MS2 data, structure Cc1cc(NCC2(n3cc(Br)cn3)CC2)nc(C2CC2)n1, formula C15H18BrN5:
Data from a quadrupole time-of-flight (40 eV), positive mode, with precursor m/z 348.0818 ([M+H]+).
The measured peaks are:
Strong (over 30%):
150.103 202.134 348.082
Medium (5 to 30%):
83.061 93.057 119.061 120.069 133.077 146.956 158.956 162.103 172.088 174.103 198.987
Weak (up to 5%):
94.067 135.092
